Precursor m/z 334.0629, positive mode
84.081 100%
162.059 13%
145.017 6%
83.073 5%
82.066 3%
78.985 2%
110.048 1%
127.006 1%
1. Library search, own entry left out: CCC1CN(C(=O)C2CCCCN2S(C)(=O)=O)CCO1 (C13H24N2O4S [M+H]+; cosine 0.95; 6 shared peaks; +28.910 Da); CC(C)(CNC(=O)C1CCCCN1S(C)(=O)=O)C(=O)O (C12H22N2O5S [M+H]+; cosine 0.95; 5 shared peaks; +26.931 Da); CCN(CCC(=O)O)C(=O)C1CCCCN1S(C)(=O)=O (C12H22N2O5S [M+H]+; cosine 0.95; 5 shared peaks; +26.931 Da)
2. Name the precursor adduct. [M+H]+
3. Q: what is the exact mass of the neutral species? 333.0550
4. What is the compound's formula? C12H16ClN3O4S
5. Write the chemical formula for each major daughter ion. 162.059 C6H12NO2S+; 145.017 C5H6ClN2O+; 84.081 C5H10N+; 83.073 C5H9N+; 82.066 C5H8N+
6. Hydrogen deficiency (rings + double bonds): 6
7. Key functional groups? amide; sulfonamide; pyridine; piperidine; aryl chloride
8. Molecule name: N-(5-chloro-3-hydroxypyridin-2-yl)-1-methanesulfonylpiperidine-2-carboxamide
9. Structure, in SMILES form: CS(=O)(=O)N1CCCCC1C(=O)Nc1ncc(Cl)cc1O
10. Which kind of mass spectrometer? Bruker timsTOF Pro 2
11. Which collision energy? 60 eV
12. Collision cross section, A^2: 170.3
